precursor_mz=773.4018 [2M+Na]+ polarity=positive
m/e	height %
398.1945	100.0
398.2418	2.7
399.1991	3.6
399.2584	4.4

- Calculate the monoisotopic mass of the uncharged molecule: 375.2059
- From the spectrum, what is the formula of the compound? C22H25N5O
- Instrument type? Bruker timsTOF Pro 2
- Collision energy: 20 eV
- Collision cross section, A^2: 281.9
